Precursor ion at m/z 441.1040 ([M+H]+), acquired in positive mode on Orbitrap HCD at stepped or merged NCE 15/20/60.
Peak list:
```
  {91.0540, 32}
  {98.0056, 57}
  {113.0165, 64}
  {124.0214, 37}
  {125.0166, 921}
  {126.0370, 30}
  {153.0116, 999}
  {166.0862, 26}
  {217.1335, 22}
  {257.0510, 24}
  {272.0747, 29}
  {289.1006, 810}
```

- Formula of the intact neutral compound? C21H20N4O3S2
- Translate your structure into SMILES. COc1cccc(C2CC(c3cccs3)=NN2C(=O)CSc2ncccn2)c1OC
